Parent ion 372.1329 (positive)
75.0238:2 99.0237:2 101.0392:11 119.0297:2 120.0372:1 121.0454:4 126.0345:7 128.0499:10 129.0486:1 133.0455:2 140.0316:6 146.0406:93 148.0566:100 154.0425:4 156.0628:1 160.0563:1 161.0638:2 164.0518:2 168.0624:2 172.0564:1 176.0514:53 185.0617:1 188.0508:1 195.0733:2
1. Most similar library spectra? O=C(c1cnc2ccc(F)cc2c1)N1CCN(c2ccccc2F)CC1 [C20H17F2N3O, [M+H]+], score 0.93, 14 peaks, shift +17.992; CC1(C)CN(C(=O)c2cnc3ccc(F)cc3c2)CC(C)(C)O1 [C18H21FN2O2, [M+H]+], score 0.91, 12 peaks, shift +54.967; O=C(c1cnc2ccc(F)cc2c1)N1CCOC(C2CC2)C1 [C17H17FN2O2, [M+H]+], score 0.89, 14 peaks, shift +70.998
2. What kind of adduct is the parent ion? [M+H]+
3. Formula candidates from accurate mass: C11H23Cl2F4N5 (-2.8 ppm), C20H16F3N3O (+2.9 ppm), C12H20F3N5O3S (+4.7 ppm), C23H15F2N3 (+6.0 ppm), C17H17N5O5 (+7.2 ppm); 94 CHNOPSFCl formulas within 10 ppm
4. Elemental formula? C20H16F3N3O
5. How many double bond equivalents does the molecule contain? 13
6. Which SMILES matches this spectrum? c1cc2ncc(C(=O)N3CCN(c4cc(F)ccc4F)CC3)cc2cc1F
7. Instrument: Bruker timsTOF Pro 2
8. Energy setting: 60 eV
9. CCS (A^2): 192.6
